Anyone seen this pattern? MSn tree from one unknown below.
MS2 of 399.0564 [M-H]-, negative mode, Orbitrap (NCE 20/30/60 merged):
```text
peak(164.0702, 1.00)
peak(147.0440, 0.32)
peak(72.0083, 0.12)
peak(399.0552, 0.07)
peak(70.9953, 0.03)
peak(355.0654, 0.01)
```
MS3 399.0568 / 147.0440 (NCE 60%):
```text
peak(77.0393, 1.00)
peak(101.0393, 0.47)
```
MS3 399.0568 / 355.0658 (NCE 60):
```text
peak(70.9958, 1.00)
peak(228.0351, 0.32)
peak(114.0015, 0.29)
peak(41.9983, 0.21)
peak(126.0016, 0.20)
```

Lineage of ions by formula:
C20H16ClN2O3S-, minus C11H9ClN2OS gives C9H7O2-
C20H16ClN2O3S-, minus CO2 gives C19H16ClN2OS-
- Top-ranked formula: C20H17ClN2O3S
- Predicted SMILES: O=C(Cc1csc(-c2ccc(Cl)cc2)n1)NC(Cc1ccccc1)C(=O)O
